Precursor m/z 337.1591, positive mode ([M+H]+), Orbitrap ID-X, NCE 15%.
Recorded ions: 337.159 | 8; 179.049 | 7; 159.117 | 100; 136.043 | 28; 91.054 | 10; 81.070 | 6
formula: C17H24N2O3S
smiles: O=C(NC(c1ccccc1)C1CCCC1)N1CCS(=O)(=O)CC1
